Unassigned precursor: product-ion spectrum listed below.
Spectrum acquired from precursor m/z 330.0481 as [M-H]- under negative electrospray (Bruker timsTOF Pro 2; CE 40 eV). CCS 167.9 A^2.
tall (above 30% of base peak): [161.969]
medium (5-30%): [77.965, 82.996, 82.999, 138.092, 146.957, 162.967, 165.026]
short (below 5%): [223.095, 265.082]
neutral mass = 331.0548
precursor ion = C13H16NO5S2-
fragments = 161.969 C4H4NO2S2-; 146.957 C4H3O2S2-; 138.092 C8H12NO-; 82.996 C4H3S-; 77.965 NO2S-
formula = C13H17NO5S2
rdbe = 6
groups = carboxylic acid, alcohol, sulfonamide, piperidine, thiophene
smiles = O=C(O)c1cc(S(=O)(=O)N2CCC(C3(O)CC3)CC2)cs1
